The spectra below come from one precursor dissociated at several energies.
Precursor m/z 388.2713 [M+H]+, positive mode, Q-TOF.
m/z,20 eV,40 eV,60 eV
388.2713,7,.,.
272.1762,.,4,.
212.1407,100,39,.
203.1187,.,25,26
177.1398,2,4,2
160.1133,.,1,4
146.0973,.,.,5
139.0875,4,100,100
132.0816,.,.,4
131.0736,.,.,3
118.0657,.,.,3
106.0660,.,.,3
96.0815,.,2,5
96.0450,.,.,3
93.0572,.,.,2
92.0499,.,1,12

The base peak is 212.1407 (C10H18N3O2+) when the collision energy is low and 139.0875 (C7H11N2O+) when it is high.
1. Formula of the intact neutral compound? C21H33N5O2
2. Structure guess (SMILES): CN(C)C(=O)CN1CCC(NC(=O)N2CCC(Cc3cccnc3)CC2)CC1
